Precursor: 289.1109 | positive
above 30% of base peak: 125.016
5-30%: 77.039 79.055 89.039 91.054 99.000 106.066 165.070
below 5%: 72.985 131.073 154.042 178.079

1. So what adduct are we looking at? [M+H]+
2. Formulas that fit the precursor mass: C12H18FN2O3P (-1.0 ppm), C16H17ClN2O (+2.4 ppm), C11H23ClFO3P (-7.3 ppm), C10H22Cl2N2O3 (+10.0 ppm); 38 CHNOPSFCl formulas within 10 ppm
3. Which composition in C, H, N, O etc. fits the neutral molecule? C16H17ClN2O
4. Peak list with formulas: 125.016 C7H6Cl+, 106.066 C7H8N+, 91.054 C7H7+, 89.039 C7H5+, 79.055 C6H7+
5. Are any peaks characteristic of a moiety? 125.016 = chlorobenzyl; 91.054 = benzyl/tropylium; 77.039 = phenyl
6. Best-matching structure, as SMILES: CN(Cc1ccccc1Cl)C(=O)C(N)c1ccccc1
7. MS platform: Bruker timsTOF Pro 2
8. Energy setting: 60 eV
9. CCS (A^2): 165.7
